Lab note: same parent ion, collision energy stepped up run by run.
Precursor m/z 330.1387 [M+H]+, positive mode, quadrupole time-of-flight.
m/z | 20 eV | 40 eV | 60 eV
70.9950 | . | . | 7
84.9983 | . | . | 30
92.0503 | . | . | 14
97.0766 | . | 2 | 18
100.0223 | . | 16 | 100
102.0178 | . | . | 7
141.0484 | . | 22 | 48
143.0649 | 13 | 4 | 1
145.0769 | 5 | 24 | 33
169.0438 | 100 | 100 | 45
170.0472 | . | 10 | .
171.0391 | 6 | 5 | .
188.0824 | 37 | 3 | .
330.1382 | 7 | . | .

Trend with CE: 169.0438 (C7H9N2OS+) dominant early, 100.0223 (C4H6NS+) dominant late.
FRAGMENTS: 188.0824 C10H10N3O+; 169.0438 C7H9N2OS+; 145.0769 C9H9N2+; 143.0649 C6H11N2S+; 141.0484 C6H9N2S+; 100.0223 C4H6NS+
FORMULA: C16H19N5OS
SMILES: Cc1nc(N(C)C)sc1C(=O)NC(C)c1nc2ccccc2[nH]1
NAME: N-[(1S)-1-(1H-1,3-benzodiazol-2-yl)ethyl]-2-(dimethylamino)-4-methyl-1,3-thiazole-5-carboxamide
